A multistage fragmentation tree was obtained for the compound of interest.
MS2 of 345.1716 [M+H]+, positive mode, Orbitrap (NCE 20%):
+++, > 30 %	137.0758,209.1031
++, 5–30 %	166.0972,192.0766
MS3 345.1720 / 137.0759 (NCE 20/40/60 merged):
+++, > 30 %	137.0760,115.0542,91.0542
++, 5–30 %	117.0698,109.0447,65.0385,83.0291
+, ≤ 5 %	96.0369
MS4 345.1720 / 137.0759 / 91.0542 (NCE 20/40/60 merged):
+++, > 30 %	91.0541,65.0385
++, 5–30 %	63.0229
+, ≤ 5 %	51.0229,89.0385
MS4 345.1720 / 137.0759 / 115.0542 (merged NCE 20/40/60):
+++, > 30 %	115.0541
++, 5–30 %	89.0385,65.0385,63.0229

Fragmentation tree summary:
C18H22FN4O2+, minus C9H12N4O2 gives C9H10F+, minus C2H3F gives C7H7+
C18H22FN4O2+, minus C9H12N4O2 gives C9H10F+, minus FH3 gives C9H7+
Q: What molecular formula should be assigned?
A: C18H21FN4O2
Q: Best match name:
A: 6-({[(1R)-1-(4-fluoro-2-methylphenyl)ethyl]carbamoyl}amino)-N,N-dimethylpyridine-3-carboxamide
Q: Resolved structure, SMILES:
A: Cc1cc(F)ccc1C(C)NC(=O)Nc1ccc(C(=O)N(C)C)cn1
